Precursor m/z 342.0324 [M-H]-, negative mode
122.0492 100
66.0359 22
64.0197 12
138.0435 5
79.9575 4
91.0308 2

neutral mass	343.0394
candidate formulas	C13H14ClN3O4S (+0.9 ppm), C12H19Cl2NO4S (-4.4 ppm), C16H10FN3O3S (-8.8 ppm); 112 CHNOPSFCl formulas within 10 ppm
formula	C13H14ClN3O4S
fragments	79.9575 O3S-; 66.0359 C4H4N-; 64.0197 C4H2N-
rdbe	8
smiles	CNC(=O)c1cc(S(=O)(=O)Nc2ccc(OC)c(Cl)c2)c[nH]1
instrument	Bruker timsTOF Pro 2
collision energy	60 eV
ccs	173.2
